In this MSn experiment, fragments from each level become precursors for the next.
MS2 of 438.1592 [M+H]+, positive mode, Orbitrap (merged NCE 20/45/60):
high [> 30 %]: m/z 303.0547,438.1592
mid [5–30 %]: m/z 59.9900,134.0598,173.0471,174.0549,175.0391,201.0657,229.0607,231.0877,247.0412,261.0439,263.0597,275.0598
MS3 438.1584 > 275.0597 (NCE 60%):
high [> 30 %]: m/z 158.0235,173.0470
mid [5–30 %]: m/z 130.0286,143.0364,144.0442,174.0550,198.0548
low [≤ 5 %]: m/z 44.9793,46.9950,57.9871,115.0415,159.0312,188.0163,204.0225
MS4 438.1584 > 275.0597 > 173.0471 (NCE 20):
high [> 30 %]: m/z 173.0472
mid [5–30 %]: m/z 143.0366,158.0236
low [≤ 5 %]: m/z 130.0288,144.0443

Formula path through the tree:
C22H24N5O3S+ -(C10H13NO)-> C12H11N4O2S+
Q: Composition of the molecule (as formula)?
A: C22H23N5O3S
Q: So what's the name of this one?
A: 2-{[4-amino-5-(7-methoxy-1-benzofuran-2-yl)-4H-1,2,4-triazol-3-yl]sulfanyl}-N-[2-(propan-2-yl)phenyl]acetamide
Q: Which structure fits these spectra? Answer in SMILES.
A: COc1cccc2cc(-c3nnc(SCC(=O)Nc4ccccc4C(C)C)n3N)oc12
